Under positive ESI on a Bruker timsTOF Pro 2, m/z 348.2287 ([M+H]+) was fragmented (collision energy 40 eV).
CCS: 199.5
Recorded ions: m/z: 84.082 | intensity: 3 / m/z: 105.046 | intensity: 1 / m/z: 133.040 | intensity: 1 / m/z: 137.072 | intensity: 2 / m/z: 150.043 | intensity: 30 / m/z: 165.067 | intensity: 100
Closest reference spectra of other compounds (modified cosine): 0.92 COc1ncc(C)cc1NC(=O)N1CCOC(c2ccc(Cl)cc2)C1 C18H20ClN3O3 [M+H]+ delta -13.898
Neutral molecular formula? C19H29N3O3
Calculated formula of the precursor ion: C19H30N3O3+
Which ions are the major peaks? 165.067 C8H9N2O2+; 150.043 C7H6N2O2+; 84.082 C5H10N+
Elucidated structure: COc1ncc(C)cc1NC(=O)N1CCC(OCC2CCCC2)CC1
